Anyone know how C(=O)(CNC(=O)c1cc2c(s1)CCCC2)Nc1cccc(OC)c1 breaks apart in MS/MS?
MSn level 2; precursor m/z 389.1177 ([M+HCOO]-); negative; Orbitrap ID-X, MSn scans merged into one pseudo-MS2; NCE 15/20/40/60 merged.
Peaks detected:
mz,intensity
41.998,185
44.998,27
107.037,64
122.061,171
137.042,137
176.054,21
177.066,32
205.061,70
220.043,55
343.111,999
